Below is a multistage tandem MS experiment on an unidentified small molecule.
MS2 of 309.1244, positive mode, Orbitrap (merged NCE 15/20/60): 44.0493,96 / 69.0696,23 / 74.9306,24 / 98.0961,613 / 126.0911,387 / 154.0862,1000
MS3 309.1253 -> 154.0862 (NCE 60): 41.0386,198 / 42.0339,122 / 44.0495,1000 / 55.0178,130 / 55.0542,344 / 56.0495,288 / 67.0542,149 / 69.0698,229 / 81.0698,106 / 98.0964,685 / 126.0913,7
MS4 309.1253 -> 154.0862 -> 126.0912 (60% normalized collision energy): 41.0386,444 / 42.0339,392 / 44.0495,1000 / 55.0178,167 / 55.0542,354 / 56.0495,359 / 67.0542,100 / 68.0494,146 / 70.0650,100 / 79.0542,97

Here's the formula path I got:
C15H18FN2O4+ -(C7H6FNO2)-> C8H12NO2+ -(CO)-> C7H12NO+
In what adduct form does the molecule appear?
[M+H]+
What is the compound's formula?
C15H17FN2O4
Which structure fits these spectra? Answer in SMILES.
O=C(CN1CCCCCC1=O)Nc1ccc(F)c(C(=O)O)c1
